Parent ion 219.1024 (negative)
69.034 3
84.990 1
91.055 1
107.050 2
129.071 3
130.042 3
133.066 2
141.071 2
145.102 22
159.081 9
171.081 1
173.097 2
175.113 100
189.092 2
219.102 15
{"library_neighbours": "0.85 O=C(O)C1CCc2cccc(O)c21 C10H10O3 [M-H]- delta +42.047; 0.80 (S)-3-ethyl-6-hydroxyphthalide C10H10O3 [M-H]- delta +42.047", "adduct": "[M-H]-", "candidate_formulas": "C11H18F2S (-0.2 ppm), C13H16O3 (-1.2 ppm), C8H17ClN4O (+2.7 ppm), C7H17N4O2P (+3.5 ppm); 5 CHNOPSFCl formulas within 5 ppm", "formula": "C13H16O3", "precursor_ion": "C13H15O3-", "rdbe": "6", "smiles": "Cc1ccccc1C1(C(=O)O)CCOCC1", "instrument": "Orbitrap ID-X, MSn scans merged into one pseudo-MS2", "collision_energy": "NCE 15/20/40/60 merged"}
